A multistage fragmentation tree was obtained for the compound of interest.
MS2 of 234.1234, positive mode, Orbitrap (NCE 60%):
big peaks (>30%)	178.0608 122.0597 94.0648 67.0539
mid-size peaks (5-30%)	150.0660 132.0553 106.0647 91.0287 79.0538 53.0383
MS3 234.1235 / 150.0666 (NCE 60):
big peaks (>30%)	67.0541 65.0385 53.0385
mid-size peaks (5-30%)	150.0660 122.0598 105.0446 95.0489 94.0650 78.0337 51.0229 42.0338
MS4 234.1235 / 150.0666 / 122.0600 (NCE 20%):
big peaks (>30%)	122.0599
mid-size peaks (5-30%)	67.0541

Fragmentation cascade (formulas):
C12H16N3O2+, minus C5H8O gives C7H8N3O+, minus N2 gives C7H8NO+
In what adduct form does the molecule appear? [M+H]+. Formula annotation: C12H15N3O2. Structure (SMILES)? CCC(C)n1ncc2c(C(=O)O)cc(C)nc21. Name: 1-(butan-2-yl)-6-methyl-1H-pyrazolo[3,4-b]pyridine-4-carboxylic acid.
